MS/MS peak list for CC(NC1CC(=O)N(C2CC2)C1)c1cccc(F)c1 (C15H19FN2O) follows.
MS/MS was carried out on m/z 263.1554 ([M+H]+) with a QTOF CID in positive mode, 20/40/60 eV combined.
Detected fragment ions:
s >30%: 77.039; 82.066 [C5H8N+]; 99.092 [C5H11N2+]; 103.055 [C8H7+]; 123.061 [C8H8F+]; 141.103 [C7H13N2O+]
m 5-30%: 80.050 [C5H6N+]; 96.081 [C6H10N+]; 124.076 [C7H10NO+]; 221.145 [C13H18FN2+]
w <5%: 67.043 [C4H5N+]; 95.030 [C6H4F+]; 97.045 [C6H6F+]; 101.039 [C8H5+]; 102.046 [C8H6+]; 121.045 [C8H6F+]; 123.092 [C7H11N2+]; 263.155 [C15H20FN2O+]
